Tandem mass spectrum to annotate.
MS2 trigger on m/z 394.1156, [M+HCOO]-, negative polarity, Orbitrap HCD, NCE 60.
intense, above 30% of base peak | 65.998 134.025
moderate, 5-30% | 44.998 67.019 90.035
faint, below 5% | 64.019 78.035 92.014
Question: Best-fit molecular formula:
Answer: C18H15N5O3
Question: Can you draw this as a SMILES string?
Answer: Cn1nc(-c2ccncc2)cc1CNC(=O)c1cc(-c2ccco2)on1
